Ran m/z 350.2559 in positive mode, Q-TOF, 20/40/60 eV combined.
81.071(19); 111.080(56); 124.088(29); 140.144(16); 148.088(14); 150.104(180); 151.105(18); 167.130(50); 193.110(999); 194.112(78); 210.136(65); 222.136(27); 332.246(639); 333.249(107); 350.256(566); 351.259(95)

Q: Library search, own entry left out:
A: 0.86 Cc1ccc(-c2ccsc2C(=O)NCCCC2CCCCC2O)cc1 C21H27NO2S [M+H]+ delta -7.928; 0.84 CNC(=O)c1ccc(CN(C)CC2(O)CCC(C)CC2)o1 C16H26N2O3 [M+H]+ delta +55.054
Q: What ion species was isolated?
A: [M+H]+
Q: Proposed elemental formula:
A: C18H31N5O2
Q: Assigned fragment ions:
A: 332.246 C18H30N5O+; 210.136 C9H16N5O+; 193.110 C9H13N4O+; 167.130 C8H15N4+; 150.104 C8H12N3+; 111.080 C7H11O+
Q: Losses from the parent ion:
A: H2O (water) to 332.246
Q: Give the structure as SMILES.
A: C1CCC(C(C)(O)CNC(=O)NC2CCc3nc(CC)nn3C2)CC1
